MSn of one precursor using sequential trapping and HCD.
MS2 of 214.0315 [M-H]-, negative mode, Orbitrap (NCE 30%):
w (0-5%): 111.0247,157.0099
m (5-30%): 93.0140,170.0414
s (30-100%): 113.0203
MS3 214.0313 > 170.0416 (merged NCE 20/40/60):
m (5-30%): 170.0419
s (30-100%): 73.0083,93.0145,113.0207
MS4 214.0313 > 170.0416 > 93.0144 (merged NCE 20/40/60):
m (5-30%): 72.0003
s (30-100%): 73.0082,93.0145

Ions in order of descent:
C9H6F2NO3- -(CO2)-> C8H6F2NO- -(C2H4FNO)-> C6H2F-
1. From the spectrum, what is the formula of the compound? C9H7F2NO3
2. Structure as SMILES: O=C(O)CNC(=O)c1cc(F)cc(F)c1
